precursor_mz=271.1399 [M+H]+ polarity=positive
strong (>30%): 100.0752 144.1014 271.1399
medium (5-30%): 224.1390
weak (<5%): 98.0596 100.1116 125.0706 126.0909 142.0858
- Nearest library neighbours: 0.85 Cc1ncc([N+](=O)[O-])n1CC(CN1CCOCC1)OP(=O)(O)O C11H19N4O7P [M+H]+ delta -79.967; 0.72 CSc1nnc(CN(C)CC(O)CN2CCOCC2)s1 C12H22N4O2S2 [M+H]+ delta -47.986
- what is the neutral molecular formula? C11H18N4O4
- Assign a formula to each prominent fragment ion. 224.1390 C11H18N3O2+; 144.1014 C7H14NO2+; 142.0858 C7H12NO2+; 126.0909 C7H12NO+; 100.1116 C6H14N+; 100.0752 C5H10NO+; 98.0596 C5H8NO+
- Canonical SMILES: Cc1ncc([N+](=O)[O-])n1CC(O)CN1CCOCC1
- Compound: Morinidazole (R enantiomer)
- Instrument: Orbitrap ID-X
- Energy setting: NCE 20%
